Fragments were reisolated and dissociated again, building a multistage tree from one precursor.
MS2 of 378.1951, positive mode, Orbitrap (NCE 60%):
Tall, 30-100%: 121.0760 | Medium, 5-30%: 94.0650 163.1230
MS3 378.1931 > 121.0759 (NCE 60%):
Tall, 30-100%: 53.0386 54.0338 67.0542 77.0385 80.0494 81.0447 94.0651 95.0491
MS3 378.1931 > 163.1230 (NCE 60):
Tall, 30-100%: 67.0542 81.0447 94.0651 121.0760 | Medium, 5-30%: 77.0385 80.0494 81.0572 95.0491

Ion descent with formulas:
C18H28N5O2S+ -(C11H19N3O2S)-> C7H9N2+
{"adduct": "[M+NH4]+", "formula": "C18H24N4O2S", "smiles": "CC(C)(c1ccccc1)c1nnc(NC(=O)N2CCCC(CO)C2)s1"}
